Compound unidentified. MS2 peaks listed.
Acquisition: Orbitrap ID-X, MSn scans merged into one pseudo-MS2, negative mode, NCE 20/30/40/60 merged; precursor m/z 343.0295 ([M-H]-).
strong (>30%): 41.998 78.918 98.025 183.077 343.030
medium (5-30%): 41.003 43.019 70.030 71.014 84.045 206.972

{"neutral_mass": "344.0372", "diagnostic_ions": "78.918 = bromide; 41.998 = cyanate", "formula": "C13H17BrN2O4", "rdbe": "6", "groups": "amide; lactam; alcohol; furan; aryl bromide", "smiles": "Cc1cc(C(=O)NCC(O)CN2CCCC2=O)oc1Br"}
